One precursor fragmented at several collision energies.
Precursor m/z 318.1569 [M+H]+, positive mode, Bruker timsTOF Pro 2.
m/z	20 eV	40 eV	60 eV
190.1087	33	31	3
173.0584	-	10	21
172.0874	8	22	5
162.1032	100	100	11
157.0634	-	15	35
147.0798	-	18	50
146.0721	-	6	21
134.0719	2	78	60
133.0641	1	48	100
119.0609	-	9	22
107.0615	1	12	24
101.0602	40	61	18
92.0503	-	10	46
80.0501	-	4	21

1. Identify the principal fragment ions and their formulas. 190.1087 C9H12N5+; 101.0602 C5H9O2+; 92.0503 C6H6N+; 80.0501 C5H6N+
2. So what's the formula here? C15H19N5O3
3. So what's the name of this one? rac-(2R,3R)-N-[2-(5-ethyl-1H-1,2,3,4-tetrazol-1-yl)phenyl]-3-methyl-1,4-dioxane-2-carboxamide
4. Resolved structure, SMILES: CCc1nnnn1-c1ccccc1NC(=O)C1OCCOC1C
